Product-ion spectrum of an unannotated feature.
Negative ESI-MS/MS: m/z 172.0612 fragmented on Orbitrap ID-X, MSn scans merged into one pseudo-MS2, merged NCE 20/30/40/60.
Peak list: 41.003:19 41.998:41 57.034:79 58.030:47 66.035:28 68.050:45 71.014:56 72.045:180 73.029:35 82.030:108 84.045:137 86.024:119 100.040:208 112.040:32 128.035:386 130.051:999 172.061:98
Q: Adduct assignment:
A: [M-H]-
Q: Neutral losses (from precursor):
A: C2H2O (ketene) to 130.051
Q: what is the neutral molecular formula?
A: C7H11NO4
Q: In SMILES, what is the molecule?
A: CC(=O)N1CC(O)CC1C(=O)O
Q: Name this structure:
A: Oxaceprol
